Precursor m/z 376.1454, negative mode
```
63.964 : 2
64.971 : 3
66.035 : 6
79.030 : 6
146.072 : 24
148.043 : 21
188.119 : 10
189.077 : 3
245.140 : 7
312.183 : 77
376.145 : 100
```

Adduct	[M-H]-
Neutral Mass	377.1522
Candidate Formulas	C17H23N5O3S (+1.4 ppm), C15H28N3O4PS (-3.0 ppm), C11H26Cl2FN7O2 (+4.7 ppm); 91 CHNOPSFCl formulas within 10 ppm
Formula	C17H23N5O3S
Precursor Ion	C17H22N5O3S-
Fragments	148.043 C5H10NO2S-; 146.072 C8H8N3-; 79.030 C4H3N2-; 66.035 C4H4N-; 64.971 HO2S-
Smiles	C1C(S(=O)(=O)NC2CCCC2)CN1C(=O)c1cnn(C)c1-n1cccc1
Name	N-cyclopentyl-1-[1-methyl-5-(1H-pyrrol-1-yl)-1H-pyrazole-4-carbonyl]azetidine-3-sulfonamide
Instrument	Bruker timsTOF Pro 2
Collision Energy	stepped 20/40/60 eV
Ccs	193.9
